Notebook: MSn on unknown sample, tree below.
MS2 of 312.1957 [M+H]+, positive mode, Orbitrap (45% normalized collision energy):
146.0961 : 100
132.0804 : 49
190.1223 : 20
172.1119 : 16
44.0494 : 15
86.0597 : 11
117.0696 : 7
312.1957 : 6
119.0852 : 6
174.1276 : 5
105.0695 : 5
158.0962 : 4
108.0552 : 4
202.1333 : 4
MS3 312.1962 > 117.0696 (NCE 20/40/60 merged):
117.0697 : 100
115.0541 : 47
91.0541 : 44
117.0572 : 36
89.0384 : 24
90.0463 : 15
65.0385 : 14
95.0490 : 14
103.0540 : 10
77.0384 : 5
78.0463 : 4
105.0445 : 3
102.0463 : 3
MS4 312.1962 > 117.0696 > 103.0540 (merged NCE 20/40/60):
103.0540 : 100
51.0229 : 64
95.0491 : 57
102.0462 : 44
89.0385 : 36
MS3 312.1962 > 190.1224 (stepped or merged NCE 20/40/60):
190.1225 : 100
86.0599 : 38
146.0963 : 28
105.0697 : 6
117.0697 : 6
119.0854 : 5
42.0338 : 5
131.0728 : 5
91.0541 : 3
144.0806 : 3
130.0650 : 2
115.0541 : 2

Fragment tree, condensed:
C20H26NO2+ -(C11H17NO2)-> C9H9+ -(CH2)-> C8H7+
C20H26NO2+ -(C8H10O)-> C12H16NO+
Elemental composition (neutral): C20H25NO2. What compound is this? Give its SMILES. C1Cc2ccccc2CN1CC(O)COc1c(C)cccc1C. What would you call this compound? 1-(3,4-dihydroisoquinolin-2(1H)-yl)-3-(2,6-dimethylphenoxy)propan-2-ol.
